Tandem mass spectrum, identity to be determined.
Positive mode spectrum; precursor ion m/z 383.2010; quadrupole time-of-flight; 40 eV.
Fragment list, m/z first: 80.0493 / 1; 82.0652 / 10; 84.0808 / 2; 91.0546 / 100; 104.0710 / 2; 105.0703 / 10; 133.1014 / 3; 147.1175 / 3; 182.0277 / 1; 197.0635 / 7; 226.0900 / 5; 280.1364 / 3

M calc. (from [M+H]+): 383.2010 - 1.0073 = 382.1937 Da
Mass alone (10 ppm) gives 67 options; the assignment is C19H30N2O4S, error +2.9 ppm, RDBE 6.
Assigned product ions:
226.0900 C11H16NO2S+, loss of C8H15NO2
197.0635 C10H13O2S+, loss of C9H18N2O2
133.1014 C10H13+, loss of C9H18N2O4S
82.0652 C5H8N+, loss of C14H23NO4S
The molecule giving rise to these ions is CCN(CC(=O)O)C1CCN(S(=O)(=O)c2ccccc2C(C)(C)C)CC1 (C19H30N2O4S).
